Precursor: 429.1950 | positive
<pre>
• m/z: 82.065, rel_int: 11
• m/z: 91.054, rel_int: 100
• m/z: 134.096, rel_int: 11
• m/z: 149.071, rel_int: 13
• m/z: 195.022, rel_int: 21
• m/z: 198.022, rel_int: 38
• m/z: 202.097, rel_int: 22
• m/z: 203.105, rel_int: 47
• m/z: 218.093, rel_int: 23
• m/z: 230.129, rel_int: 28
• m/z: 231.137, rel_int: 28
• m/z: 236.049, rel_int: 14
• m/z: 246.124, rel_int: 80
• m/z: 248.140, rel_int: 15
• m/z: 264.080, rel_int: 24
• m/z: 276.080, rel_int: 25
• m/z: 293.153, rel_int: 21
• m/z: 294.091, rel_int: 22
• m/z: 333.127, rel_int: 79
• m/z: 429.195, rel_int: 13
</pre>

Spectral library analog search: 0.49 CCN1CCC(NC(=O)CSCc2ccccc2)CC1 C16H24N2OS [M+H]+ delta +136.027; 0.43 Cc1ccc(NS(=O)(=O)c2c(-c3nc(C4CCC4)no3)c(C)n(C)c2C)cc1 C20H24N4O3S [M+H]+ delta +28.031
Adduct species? [M+H]+
Enter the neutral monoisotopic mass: 428.1882
Which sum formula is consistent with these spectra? C22H28N4O3S
For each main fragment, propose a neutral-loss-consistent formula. 264.080 C12H14N3O2S+; 230.129 C13H16N3O+; 202.097 C11H12N3O+; 134.096 C9H12N+; 91.054 C7H7+
Unsaturation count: 11
Functional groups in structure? sulfonamide, benzene ring
Which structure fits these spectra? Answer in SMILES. CCN(Cc1ccccc1)S(=O)(=O)c1c(C)c(-c2nnc(C3CCC3)o2)n(C)c1C
Instrument: Orbitrap ID-X
Collision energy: NCE 45
